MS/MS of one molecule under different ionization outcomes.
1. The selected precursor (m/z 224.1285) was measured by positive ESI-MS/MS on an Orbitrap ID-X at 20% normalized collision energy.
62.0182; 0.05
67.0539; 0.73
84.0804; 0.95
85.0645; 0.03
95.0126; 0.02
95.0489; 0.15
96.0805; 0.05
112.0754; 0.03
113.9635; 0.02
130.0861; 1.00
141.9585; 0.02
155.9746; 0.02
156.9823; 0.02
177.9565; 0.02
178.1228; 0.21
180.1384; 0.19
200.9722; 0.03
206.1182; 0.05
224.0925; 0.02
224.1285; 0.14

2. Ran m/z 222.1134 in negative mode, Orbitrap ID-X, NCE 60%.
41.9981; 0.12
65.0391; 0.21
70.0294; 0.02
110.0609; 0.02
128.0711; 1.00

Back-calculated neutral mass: 223.1212 from 224.1285 as [M+H]+; 223.1207 from 222.1134 as [M-H]-.
FORMULA: C12H17NO3
FRAGMENTS: from the [M+H]+ precursor, 180.1384 C11H18NO+, 178.1228 C11H16NO+, 130.0861 C6H12NO2+, 84.0804 C5H10N+, 67.0539 C5H7+
SMILES: O=C(NC1(C(=O)O)CCCC1)C1CC=CC1
